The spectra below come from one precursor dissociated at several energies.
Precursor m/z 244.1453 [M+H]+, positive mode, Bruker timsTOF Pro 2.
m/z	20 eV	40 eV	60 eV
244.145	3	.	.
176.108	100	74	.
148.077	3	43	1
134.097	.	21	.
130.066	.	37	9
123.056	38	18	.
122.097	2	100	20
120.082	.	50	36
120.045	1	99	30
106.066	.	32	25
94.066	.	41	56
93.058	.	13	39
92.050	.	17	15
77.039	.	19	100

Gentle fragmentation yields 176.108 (C11H14NO+) as the main ion, while stronger fragmentation makes 77.039 (C6H5+) the main ion.
MolecularFormula: C14H17N3O. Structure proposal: CCN(C(=O)CCn1cccn1)c1ccccc1.
